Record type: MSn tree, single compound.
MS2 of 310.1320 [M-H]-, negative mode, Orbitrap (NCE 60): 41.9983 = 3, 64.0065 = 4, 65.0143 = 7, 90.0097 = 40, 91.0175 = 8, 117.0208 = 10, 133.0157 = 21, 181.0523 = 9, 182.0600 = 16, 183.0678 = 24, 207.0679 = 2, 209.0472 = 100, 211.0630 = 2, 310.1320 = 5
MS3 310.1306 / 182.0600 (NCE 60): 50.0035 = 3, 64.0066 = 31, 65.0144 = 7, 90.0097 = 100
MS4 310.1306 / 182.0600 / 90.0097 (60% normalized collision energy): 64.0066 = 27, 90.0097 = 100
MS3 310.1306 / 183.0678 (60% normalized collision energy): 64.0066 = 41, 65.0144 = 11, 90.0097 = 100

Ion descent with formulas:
C16H16N5O2-, minus C6H9NO2 gives C10H7N4-
Formula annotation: C16H17N5O2
Structure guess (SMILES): N#Cc1cnn(-c2ccccc2)c1NC(=O)CN1CCOCC1
Substance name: N-(4-cyano-2-phenylpyrazol-3-yl)-2-morpholin-4-ylacetamide
